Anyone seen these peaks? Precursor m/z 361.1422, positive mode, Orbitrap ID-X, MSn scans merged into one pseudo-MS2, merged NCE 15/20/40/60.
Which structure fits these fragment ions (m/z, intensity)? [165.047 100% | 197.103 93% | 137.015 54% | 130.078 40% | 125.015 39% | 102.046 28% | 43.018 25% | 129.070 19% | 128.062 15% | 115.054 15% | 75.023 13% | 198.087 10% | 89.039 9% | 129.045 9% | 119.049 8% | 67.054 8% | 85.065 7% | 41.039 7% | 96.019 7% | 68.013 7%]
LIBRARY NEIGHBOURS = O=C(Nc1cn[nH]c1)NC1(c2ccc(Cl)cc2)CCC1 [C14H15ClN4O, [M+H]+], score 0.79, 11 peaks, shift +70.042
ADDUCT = [M+H]+
FORMULA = C18H21ClN4O2
FRAGMENTS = 197.103 C8H13N4O2+, 165.047 C10H10Cl+, 137.015 C8H6Cl+
DIAGNOSTIC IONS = 125.015 = chlorobenzyl
SMILES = CC1(Cn2cc(C(=O)NC3(c4ccc(Cl)cc4)CCC3)nn2)COC1
